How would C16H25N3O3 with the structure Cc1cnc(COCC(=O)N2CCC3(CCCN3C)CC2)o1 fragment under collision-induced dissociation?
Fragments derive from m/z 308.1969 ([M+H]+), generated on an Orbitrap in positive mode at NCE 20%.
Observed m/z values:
# Strong [>30%]
96.0439 154.0496 213.1597 308.1971
